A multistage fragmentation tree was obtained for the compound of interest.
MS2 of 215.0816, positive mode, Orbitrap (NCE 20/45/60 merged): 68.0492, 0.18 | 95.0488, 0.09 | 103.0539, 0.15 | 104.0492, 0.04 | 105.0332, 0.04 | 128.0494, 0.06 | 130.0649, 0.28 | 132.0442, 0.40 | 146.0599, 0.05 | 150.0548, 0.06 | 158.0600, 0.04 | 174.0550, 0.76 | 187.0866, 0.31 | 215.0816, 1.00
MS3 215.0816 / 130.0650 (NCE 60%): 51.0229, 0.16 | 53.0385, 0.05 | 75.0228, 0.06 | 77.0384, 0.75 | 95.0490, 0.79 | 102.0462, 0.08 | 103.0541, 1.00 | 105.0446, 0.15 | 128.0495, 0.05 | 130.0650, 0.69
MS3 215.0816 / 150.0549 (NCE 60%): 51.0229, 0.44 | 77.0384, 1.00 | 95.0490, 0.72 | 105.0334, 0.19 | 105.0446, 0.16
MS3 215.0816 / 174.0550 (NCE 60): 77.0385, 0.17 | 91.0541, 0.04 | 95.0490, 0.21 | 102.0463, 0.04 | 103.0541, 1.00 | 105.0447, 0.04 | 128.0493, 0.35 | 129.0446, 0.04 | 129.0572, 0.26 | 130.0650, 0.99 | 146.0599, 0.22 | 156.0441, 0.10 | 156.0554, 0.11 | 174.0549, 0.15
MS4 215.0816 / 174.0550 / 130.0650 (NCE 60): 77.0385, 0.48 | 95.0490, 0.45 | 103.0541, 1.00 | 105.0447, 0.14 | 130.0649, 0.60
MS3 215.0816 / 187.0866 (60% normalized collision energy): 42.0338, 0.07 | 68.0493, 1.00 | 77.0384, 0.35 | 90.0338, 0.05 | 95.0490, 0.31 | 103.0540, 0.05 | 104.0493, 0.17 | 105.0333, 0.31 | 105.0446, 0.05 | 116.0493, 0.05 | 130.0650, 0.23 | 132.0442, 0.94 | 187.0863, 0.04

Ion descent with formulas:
C12H11N2O2+, minus C2H3N gives C10H8NO2+, minus CO2 gives C9H8N+
C12H11N2O2+, minus CO gives C11H11N2O+
- PRECURSOR_TYPE: [M+H-H2O]+
- Provide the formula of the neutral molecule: C12H12N2O3
- 2D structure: Cn1c(CCC(=O)O)nc2ccccc2c1=O
